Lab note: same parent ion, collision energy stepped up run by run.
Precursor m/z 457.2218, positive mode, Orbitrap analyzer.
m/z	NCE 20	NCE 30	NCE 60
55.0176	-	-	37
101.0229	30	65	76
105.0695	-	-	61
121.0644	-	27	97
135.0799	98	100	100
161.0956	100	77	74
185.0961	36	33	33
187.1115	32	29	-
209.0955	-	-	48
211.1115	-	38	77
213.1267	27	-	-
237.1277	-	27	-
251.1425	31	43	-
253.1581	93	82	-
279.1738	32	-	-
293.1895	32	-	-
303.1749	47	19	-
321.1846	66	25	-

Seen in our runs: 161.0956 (C11H13O+) tops the low-energy scan, 135.0799 (C9H11O+) tops the high-energy scan.
Adduct: [M+H-H2O]+
Fragments: 321.1846 C22H25O2+; 303.1749 C22H23O+; 293.1895 C21H25O+; 279.1738 C20H23O+; 253.1581 C18H21O+; 251.1425 C18H19O+; 237.1277 C17H17O+; 213.1267 C15H17O+
Formula: C26H34O8
Class: Pregnane steroids
Name: Methylprednisolone hemisuccinate
Smiles: CC1CC2C(C(O)CC3(C)C2CCC3(O)C(=O)COC(=O)CCC(=O)O)C2(C)C=CC(=O)C=C12
